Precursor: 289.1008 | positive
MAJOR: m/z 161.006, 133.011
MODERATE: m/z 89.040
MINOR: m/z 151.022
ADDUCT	[M+H]+
FORMULA	C15H16N2O2S
PRECURSOR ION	C15H17N2O2S+
SMILES	s1ccc2cc(C(=O)N3CCC(C(N)=O)CC3)ccc12
INSTRUMENT	Bruker timsTOF Pro 2
COLLISION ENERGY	40 eV
CCS	165.4
